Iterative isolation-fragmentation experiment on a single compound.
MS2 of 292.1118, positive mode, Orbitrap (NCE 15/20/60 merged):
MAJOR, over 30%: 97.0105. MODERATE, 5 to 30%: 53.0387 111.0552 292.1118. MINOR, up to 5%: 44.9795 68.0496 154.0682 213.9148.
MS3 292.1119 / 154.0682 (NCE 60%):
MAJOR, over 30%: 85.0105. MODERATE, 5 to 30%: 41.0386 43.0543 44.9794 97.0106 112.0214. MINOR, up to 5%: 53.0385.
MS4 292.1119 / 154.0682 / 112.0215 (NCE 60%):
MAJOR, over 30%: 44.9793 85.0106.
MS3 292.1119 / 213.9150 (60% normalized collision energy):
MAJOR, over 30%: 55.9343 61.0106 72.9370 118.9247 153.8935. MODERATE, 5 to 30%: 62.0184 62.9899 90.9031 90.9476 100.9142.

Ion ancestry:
C14H18N3O2S+, minus C6H6N2O2 gives C8H12NS+, minus C3H6 gives C5H6NS+
Adduct: [M+H]+
Formula: C14H17N3O2S
Smiles: COc1nccc(C(=O)N(Cc2cccs2)C(C)C)n1
